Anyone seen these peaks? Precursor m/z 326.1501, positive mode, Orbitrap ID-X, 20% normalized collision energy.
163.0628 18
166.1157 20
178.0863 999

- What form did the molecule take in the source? [M+H]+
- Possible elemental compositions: C18H19N3O3 (+0.6 ppm), C13H22F3N3OS (-2.3 ppm), C12H25Cl2N5O (-2.4 ppm), C16H24NO4P (-4.5 ppm); 19 CHNOPSFCl formulas within 5 ppm
- What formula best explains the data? C18H19N3O3
- Major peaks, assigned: 178.0863 C10H12NO2+
- Structure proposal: COc1ccc(C(C)=Nn2c(C)cc(C)c(C#N)c2=O)c(OC)c1
